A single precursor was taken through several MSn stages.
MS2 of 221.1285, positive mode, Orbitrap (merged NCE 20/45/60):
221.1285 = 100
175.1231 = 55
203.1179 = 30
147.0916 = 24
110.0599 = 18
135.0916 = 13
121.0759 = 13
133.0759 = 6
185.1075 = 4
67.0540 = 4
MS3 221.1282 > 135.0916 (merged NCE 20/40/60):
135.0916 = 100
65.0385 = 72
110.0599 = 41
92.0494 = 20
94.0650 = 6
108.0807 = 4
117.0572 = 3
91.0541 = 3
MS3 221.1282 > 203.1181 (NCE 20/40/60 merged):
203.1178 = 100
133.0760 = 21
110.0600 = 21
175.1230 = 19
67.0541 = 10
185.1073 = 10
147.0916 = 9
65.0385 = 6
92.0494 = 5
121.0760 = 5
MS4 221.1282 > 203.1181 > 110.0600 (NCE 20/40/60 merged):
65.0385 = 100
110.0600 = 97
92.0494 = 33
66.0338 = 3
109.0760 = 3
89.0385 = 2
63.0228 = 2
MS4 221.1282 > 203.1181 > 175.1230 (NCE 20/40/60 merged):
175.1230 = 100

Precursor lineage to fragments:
C12H17N2O2+ -(C4H6O2)-> C8H11N2+
C12H17N2O2+ -(H2O)-> C12H15N2O+ -(C6H7N)-> C6H8NO+
C12H17N2O2+ -(H2O)-> C12H15N2O+ -(CO)-> C11H15N2+
{"adduct": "[M+H]+", "formula": "C12H16N2O2", "name": "1-(5-METHYLPYRIDIN-2-YL)PIPERIDINE-3-CARBOXYLIC ACID", "smiles": "Cc1ccc(N2CCCC(C(=O)O)C2)nc1"}
